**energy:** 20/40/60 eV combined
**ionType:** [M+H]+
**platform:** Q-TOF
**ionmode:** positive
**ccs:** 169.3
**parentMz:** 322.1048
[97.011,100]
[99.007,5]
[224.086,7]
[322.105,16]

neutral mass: 321.0970
formula: C15H19N3OS2
rdbe: 8
name: 1-(2-methyl-1,3-thiazole-4-carbonyl)-4-[(thiophen-2-yl)methyl]-1,4-diazepane
smiles: Cc1nc(C(=O)N2CCCN(Cc3cccs3)CC2)cs1
